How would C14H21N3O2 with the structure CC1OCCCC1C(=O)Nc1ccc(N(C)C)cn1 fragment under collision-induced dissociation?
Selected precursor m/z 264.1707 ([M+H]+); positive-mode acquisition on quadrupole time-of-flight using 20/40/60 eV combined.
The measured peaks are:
264.171	100	C14H22N3O2+
138.103	50	C7H12N3+
246.161	27	C14H20N3O+
164.083	25	C8H10N3O+
121.077	15	C7H9N2+
202.135	10	C12H16N3+
136.087	6	C7H10N3+
106.053	5	C6H6N2+
218.130	5	C12H16N3O+
122.074	5
139.099	4
99.081	3	C6H11O+
94.066	3	C6H8N+
95.061	3	C5H7N2+
123.080	3
79.042	3	C5H5N+
109.077	3	C6H9N2+
93.057	2	C6H7N+
164.119	2	C9H14N3+
Collision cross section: 162.8
